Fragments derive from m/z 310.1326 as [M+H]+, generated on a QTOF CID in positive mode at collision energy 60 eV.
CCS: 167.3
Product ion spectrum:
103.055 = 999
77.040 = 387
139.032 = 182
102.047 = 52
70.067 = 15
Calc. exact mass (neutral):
309.1244
Top-ranked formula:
C15H20ClN3O2
Key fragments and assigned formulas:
139.032 C8H8Cl+; 103.055 C8H7+; 77.040 C6H5+
functional_groups:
amide, imide, tertiary amine, urea, benzene ring, aryl chloride
Which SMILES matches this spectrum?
CC(c1ccccc1Cl)N(CCC(=O)NC(N)=O)C1CC1
Assigned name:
(3-{[1-(2-chlorophenyl)ethyl](cyclopropyl)amino}propanoyl)urea
